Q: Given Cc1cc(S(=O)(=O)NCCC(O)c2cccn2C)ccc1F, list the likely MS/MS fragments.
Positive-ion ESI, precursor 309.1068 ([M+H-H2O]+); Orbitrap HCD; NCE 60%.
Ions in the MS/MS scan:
42.0339:16 79.0543:20 108.0810:88 109.0451:79 120.0811:97 127.0558:31 137.0515:100
